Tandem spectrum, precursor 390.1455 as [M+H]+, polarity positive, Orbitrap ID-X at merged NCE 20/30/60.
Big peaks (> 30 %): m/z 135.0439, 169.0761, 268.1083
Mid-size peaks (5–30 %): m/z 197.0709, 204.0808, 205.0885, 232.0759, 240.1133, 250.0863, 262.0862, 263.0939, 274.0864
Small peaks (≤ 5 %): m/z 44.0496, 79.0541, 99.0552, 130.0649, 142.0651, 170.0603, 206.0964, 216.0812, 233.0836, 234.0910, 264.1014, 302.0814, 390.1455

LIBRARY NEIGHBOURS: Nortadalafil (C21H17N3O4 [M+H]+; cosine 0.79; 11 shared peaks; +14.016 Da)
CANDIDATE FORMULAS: C14H21ClFN7O3 (+1.0 ppm), C19H20FN3O5 (-1.2 ppm), C22H19N3O4 (+1.7 ppm); 57 CHNOPSFCl formulas within 5 ppm
FORMULA: C22H19N3O4
NAME: Tadalafil
SMILES: CN1CC(=O)N2C(Cc3c([nH]c4ccccc34)C2c2ccc3c(c2)OCO3)C1=O
